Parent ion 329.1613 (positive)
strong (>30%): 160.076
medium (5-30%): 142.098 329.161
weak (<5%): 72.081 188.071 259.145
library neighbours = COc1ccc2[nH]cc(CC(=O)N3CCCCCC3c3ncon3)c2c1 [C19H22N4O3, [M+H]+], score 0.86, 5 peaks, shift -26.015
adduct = [M+H]+
formula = C17H20N4O3
smiles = COc1ccc2[nH]cc(CC(=O)NC(c3ncon3)C(C)C)c2c1
instrument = Bruker timsTOF Pro 2
collision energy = 20 eV
ccs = 174.7
